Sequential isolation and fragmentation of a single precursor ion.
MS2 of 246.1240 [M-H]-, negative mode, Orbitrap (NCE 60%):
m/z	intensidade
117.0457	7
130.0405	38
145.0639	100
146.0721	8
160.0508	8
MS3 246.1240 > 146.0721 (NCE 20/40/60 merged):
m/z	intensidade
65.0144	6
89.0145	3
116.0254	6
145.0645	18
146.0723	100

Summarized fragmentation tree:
C13H16N3O2- -(C5H8O2)-> C8H8N3-
Formula: C13H17N3O2
Smiles: Cc1cc(C(=O)O)c2c(C)nn(C(C)(C)C)c2n1
Name: 1-tert-butyl-3,6-dimethyl-1H-pyrazolo[3,4-b]pyridine-4-carboxylic acid
